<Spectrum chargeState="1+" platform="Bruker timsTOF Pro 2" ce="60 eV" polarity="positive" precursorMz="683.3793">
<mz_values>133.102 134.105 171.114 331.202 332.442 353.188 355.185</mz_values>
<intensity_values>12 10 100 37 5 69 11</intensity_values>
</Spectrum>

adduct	[2M+Na]+
formula	C19H26N2O3
precursor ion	C38H52N4NaO6+
groups	amide; carbamate; benzene ring; pyrrolidine
smiles	Cc1cc(C)c(CC(=O)N2CCC(CN3CCOC3=O)C2)c(C)c1
name	3-({1-[2-(2,4,6-trimethylphenyl)acetyl]pyrrolidin-3-yl}methyl)-1,3-oxazolidin-2-one
